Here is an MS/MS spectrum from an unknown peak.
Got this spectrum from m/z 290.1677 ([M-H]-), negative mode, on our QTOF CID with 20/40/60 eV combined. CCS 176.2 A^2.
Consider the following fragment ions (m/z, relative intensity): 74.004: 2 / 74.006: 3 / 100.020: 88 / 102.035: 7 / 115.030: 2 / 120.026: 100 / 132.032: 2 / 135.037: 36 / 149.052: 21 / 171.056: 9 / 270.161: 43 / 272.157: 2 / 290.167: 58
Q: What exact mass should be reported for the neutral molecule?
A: 291.1747
Q: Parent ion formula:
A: C16H21FN3O-
Q: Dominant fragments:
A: 270.161 C16H20N3O-, 171.056 C10H7N2O-, 149.052 C8H6FN2-, 135.037 C7H4FN2-, 120.026 C7H3FN-
Q: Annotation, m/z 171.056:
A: C10H7N2O-
Q: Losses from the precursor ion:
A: FH (hydrogen fluoride) to 270.161
Q: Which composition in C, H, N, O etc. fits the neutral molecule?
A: C16H22FN3O
Q: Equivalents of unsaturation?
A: 7
Q: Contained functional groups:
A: alcohol, tertiary amine, aniline nitrogen, nitrile, benzene ring, piperidine, aryl fluoride
Q: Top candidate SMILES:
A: CC1CCN(CC(O)CNc2ccc(C#N)cc2F)CC1
